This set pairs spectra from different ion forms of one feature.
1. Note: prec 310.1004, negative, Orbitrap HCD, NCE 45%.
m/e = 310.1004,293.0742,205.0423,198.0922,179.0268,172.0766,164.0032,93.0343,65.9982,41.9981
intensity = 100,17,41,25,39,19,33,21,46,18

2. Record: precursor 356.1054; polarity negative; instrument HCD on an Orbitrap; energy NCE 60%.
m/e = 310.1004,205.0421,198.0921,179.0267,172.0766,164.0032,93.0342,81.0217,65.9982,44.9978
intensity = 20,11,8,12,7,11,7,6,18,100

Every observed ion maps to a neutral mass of 311.1077 from 310.1004 as [M-H]-; 311.1072 from 356.1054 as [M+HCOO]-.
FORMULA	C19H18ClNO
FRAGMENTS	from the [M+HCOO]- precursor, 310.1004 C19H17ClNO-, 205.0421 C12H10ClO-, 179.0267 C10H8ClO-, 164.0032 C9H5ClO-, 65.9982 C3NO-
SMILES	O=C1C=C(NCc2ccccc2)CC(c2ccc(Cl)cc2)C1
NAME	3-(benzylamino)-5-(4-chlorophenyl)cyclohex-2-en-1-one
